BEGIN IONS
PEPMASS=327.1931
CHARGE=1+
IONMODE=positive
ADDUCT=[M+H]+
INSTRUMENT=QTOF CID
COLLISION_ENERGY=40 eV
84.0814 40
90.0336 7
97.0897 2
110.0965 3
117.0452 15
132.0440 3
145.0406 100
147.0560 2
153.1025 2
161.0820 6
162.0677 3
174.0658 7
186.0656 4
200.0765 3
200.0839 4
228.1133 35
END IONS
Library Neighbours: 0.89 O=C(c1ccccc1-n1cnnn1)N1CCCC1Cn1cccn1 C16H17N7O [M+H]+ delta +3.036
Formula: C17H22N6O
Smiles: O=C(c1ccccc1-n1cnnn1)N1CCCC(N2CCCC2)C1
